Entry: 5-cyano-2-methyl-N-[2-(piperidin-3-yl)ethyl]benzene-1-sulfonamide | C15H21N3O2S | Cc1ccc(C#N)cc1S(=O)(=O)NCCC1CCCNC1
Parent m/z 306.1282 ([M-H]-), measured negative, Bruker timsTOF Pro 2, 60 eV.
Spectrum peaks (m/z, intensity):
strong (>30%): 116.050 134.007 162.002
medium (5-30%): 63.963 102.035 114.035 131.038 131.061 132.045 141.046
weak (<5%): 64.971 118.029
CCS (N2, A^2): 173.7
